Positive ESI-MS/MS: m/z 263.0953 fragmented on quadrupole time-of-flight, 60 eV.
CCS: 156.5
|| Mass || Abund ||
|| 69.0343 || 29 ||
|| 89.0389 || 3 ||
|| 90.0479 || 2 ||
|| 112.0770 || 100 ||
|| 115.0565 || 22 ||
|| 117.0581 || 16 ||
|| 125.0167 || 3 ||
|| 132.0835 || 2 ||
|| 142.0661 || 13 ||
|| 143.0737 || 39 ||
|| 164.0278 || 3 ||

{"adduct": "[M+H]+", "formula": "C14H15ClN2O", "groups": "amide; benzene ring; indole; aryl chloride", "smiles": "O=C(NCCn1ccc2cc(Cl)ccc21)C1CC1"}
